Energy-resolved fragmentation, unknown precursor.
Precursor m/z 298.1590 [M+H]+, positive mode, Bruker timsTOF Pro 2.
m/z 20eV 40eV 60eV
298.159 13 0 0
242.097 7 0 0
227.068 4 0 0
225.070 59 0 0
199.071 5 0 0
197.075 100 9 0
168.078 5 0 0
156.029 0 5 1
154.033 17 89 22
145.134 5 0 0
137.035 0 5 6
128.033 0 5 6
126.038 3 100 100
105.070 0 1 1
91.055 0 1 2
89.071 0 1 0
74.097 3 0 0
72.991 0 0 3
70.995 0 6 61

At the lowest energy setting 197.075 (C9H13N2OS+) is the base peak; at the highest, 126.038 (C6H8NS+) is.
Q: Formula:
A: C14H23N3O2S
Q: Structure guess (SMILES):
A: CCc1nc(CC(=O)NC(C)C(=O)NC(C)(C)C)cs1
Q: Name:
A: N-tert-butyl-2-[2-(2-ethyl-1,3-thiazol-4-yl)acetamido]propanamide
